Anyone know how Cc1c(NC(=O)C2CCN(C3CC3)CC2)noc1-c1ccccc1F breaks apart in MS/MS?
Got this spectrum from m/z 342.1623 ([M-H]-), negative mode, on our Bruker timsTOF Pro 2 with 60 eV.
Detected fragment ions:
164.0826[1.000]
144.0455[0.880] "C9H6NO-"
145.0535[0.494]
116.0517[0.260]
137.0723[0.249] "C7H9N2O-"
141.0456[0.093] "C9H5N2-"
169.0398[0.090] "C10H5N2O-"
150.0695[0.067]
313.1201[0.066] "C17H16FN3O2-"
198.0463[0.065]
122.0494[0.053]
192.1131[0.052] "C10H14N3O-"
175.0529[0.041]
120.0339[0.040]
146.0247[0.035] "C8H4NO2-"
121.0396[0.035] "C6H5N2O-"
Collision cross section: 192.0
